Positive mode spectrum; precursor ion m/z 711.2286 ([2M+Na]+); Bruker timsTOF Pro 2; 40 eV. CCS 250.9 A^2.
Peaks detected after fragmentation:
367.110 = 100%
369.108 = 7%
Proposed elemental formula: C18H20N2O3S.
